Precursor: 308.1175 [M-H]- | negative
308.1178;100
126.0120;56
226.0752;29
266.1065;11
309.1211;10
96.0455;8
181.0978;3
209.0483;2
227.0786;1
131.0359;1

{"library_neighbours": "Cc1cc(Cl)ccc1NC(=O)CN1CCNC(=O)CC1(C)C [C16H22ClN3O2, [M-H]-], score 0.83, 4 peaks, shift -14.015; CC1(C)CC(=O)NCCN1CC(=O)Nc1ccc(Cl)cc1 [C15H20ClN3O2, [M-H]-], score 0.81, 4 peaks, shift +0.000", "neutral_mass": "309.1244", "formula": "C15H20ClN3O2", "precursor_ion": "C15H19ClN3O2-", "fragments": "266.1065 C13H17ClN3O-, 226.0752 C10H13ClN3O-, 126.0120 C6H5ClN-, 96.0455 C5H6NO-", "smiles": "CC1(C)CC(=O)NCCN1CC(=O)Nc1cccc(Cl)c1", "instrument": "Bruker timsTOF Pro 2", "collision_energy": "20/40/60 eV combined", "ccs": "174.8"}
